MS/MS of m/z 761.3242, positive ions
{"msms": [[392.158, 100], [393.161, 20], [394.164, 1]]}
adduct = [2M+Na]+
neutral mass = 369.1689
formula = C20H23N3O4
fragments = 392.158 C20H23N3NaO4+
rdbe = 11
instrument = Bruker timsTOF Pro 2
collision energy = 60 eV
ccs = 261.7
